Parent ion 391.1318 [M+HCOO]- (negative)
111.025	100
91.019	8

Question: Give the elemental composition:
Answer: C18H19FN2O4
Question: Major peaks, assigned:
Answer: 111.025 C6H4FO-; 91.019 C6H3O-
Question: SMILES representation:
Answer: O=C(NCCOc1cccc(F)c1)C1CC(=O)N(Cc2ccco2)C1
Question: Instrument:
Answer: Bruker timsTOF Pro 2
Question: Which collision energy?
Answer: 60 eV
Question: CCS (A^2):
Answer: 195.6
